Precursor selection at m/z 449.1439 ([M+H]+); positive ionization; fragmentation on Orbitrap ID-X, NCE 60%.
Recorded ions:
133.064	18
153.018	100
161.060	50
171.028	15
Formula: C22H24O10
Smiles: COc1ccc(C2CC(=O)c3c(O)cc(OC4OC(CO)C(O)C(O)C4O)cc3O2)cc1
Name: Isosakuranin
Reported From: Prunus verecunda, Prunus leveilleana, among others
